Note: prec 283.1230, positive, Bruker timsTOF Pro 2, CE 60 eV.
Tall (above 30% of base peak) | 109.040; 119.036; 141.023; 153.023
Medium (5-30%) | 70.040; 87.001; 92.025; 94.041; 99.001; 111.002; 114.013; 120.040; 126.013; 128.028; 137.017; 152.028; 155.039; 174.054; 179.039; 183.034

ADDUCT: [M+H]+
NEUTRAL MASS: 282.1150
CANDIDATE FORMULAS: C20H14N2 (+0.1 ppm), C12H18N4O2S (+2.4 ppm), C7H13F3N8O (-2.5 ppm), C9H16F2N4O4 (+6.2 ppm), C11H22O6S (+7.1 ppm); 25 CHNOPSFCl formulas within 10 ppm
FORMULA: C12H18N4O2S
FRAGMENTS: 183.034 C6H7N4OS+; 155.039 C5H7N4S+; 153.023 C5H5N4S+; 141.023 C4H5N4S+; 126.013 C4H4N3S+; 119.036 C5H3N4+; 111.002 C4H3N2S+; 92.025 C4H2N3+
SMILES: CCC(O)(CC)CNc1ncnc2c1NC(=O)CS2
NAME: 4-[(2-ethyl-2-hydroxybutyl)amino]-5H,6H,7H-pyrimido[4,5-b][1,4]thiazin-6-one
